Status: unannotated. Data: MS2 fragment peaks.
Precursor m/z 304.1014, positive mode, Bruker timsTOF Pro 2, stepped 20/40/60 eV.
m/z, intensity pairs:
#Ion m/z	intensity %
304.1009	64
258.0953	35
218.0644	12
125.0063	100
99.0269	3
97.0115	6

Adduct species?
[M+H]+
State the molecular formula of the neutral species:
C16H17NO3S
Structure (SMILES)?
Cc1ccc(C(=O)Nc2ccc(C(C)(C)C(=O)O)cc2)s1
